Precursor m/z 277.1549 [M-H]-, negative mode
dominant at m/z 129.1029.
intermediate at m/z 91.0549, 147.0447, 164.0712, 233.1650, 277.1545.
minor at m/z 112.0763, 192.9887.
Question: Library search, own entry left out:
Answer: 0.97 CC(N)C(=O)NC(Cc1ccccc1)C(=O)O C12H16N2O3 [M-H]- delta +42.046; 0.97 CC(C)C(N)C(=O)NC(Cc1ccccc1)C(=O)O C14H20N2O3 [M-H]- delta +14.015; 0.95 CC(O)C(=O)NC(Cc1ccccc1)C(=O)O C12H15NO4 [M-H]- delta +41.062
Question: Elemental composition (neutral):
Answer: C15H22N2O3
Question: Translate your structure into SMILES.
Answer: CC(C)CC(N)C(=O)NC(Cc1ccccc1)C(=O)O
Question: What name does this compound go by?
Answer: H-leu-phe-oh
Question: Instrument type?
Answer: Orbitrap ID-X
Question: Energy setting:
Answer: 30% (normalized)
